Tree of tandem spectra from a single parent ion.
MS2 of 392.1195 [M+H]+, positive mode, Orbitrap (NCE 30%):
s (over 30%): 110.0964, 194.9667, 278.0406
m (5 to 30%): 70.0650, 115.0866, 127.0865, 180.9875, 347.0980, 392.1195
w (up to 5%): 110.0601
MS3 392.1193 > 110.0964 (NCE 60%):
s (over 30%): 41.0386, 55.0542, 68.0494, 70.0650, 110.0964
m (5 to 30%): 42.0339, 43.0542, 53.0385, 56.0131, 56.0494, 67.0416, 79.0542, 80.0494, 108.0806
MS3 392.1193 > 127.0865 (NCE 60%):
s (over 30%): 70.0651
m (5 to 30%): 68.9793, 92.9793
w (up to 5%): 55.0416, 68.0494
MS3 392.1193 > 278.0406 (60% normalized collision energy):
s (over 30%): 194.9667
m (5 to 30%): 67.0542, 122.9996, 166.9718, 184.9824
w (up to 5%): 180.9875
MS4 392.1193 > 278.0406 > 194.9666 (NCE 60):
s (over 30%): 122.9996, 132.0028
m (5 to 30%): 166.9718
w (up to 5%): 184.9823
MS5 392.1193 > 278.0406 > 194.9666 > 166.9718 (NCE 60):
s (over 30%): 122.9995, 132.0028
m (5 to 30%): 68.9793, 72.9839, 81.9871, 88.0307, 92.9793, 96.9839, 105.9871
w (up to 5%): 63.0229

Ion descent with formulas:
C19H23ClN3O2S+ -(C12H11ClN2O2S)-> C7H12N+
C19H23ClN3O2S+ -(C13H12ClNOS)-> C6H11N2O+
C19H23ClN3O2S+ -(C5H10N2O)-> C14H13ClNOS+ -(C5H9N)-> C9H4ClOS+ -(CO)-> C8H4ClS+
Formula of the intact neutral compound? C19H22ClN3O2S
Identify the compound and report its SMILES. C1CCC(C(N)=O)N1C1CCN(C(=O)c2cc3c(Cl)cccc3s2)CC1
